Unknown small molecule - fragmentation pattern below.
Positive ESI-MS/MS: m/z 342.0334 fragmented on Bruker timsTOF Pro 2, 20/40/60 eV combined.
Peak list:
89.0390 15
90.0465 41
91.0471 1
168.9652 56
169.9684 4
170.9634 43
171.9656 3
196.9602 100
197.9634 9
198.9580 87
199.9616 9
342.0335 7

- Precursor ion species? [M+H]+
- Give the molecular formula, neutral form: C14H16BrNO4
- What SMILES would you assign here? COC(=O)C1CC(O)CN1C(=O)c1ccc(Br)cc1C
- What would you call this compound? methyl (2S,4R)-1-(4-bromo-2-methylbenzoyl)-4-hydroxypyrrolidine-2-carboxylate
